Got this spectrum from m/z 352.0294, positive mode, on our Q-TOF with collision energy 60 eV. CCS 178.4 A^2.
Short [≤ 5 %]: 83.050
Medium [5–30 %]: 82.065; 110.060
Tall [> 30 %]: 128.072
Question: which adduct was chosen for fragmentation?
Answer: [M+H]+
Question: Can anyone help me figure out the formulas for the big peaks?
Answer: 128.072 C6H10NO2+; 110.060 C6H8NO+; 82.065 C5H8N+
Question: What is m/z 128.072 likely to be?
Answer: C6H10NO2+
Question: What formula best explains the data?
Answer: C14H14BrN3O3
Question: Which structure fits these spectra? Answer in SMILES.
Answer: O=C(O)C1CCN(Cc2nc(-c3cccc(Br)c3)no2)C1
